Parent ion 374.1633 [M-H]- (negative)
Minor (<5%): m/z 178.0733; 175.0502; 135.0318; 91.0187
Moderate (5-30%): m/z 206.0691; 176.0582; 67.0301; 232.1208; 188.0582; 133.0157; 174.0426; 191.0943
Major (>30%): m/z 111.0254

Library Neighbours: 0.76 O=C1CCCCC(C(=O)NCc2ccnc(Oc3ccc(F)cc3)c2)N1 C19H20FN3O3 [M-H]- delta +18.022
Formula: C18H22FN5O3
Groups: alcohol, benzene ring, pyrazole, pyrimidine, aryl fluoride
Smiles: CC(C)(C)n1ncc2c(=O)[nH]c(NCC(O)COc3ccc(F)cc3)nc21
Instrument: Orbitrap ID-X
Collision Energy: NCE 60%
